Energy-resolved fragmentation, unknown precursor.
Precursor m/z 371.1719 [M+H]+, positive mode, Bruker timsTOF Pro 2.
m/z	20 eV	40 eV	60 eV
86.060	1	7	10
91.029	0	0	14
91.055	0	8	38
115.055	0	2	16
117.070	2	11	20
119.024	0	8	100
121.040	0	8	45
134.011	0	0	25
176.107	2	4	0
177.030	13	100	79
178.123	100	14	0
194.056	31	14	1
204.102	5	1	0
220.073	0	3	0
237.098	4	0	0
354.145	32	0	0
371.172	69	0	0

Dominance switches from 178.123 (C11H16NO+) to 119.024 (C6H3N2O+) across the collision energy range.
Fragments: 354.145 C19H20N3O4+, 194.056 C8H8N3O3+, 178.123 C11H16NO+, 177.030 C8H5N2O3+, 134.011 C6H2N2O2+, 121.040 C6H5N2O+, 119.024 C6H3N2O+, 117.070 C9H9+
Formula: C19H22N4O4
Smiles: COc1ncc(NC(=O)N2CCOCC2Cc2ccccc2)cc1C(N)=O
